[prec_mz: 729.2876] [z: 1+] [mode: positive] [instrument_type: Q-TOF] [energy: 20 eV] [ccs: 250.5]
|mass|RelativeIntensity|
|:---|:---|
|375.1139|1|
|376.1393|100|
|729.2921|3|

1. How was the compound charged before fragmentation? [2M+Na]+
2. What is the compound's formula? C18H19N5O3
3. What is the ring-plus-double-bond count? 12
